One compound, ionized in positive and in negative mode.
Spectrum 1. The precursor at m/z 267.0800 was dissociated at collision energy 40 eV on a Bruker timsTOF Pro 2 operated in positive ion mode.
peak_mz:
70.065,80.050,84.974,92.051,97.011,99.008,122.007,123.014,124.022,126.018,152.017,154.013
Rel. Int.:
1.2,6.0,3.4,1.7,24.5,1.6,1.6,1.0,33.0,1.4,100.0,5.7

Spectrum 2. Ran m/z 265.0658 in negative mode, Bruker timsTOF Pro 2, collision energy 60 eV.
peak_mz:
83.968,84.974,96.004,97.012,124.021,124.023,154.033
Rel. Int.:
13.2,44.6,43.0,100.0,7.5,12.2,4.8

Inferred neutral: 266.0727 from 267.0800 as [M+H]+; 266.0731 from 265.0658 as [M-H]-
Molecular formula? C12H14N2O3S. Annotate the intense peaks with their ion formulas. from the [M-H]- precursor, 154.033 C7H8NOS-; 124.023 C6H6NS-; 96.004 C5H4S-. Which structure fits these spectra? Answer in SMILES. O=C(O)CN(C(=O)c1csc(C2CC2)n1)C1CC1.
